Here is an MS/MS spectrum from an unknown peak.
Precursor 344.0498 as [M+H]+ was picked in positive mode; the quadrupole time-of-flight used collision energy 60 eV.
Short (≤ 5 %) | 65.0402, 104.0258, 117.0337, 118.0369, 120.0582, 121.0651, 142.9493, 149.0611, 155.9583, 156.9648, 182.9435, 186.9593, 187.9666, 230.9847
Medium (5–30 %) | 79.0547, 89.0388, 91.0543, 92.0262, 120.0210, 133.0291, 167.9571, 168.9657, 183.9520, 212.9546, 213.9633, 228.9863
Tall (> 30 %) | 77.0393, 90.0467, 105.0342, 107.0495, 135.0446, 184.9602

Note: [M+H]+ assumed; M = 344.0498 - 1.0073 = 343.0425 Da.
Allowing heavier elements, C14H18BrNO4 fits at +1.8 ppm (RDBE 6).
Explaining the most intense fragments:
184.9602 C7H6BrO+, loss of C7H13NO3
135.0446 C8H7O2+, loss of C6H12BrNO2
133.0291 C8H5O2+, loss of C6H14BrNO2
107.0495 C7H7O+, loss of C7H12BrNO3; hydroxybenzyl
105.0342 C7H5O+, loss of C7H14BrNO3
90.0467 C7H6+, loss of C7H13BrNO4
77.0393 C6H5+, loss of C8H14BrNO4; phenyl
Product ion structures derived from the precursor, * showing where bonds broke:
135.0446 *c1ccc(OC)c(OC)c1*
133.0291 *c1ccc(OC)c(OC)c1*
The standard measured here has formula C14H18BrNO4 and structure COc1ccc(CN2CCCC2C(=O)O)c(Br)c1OC.
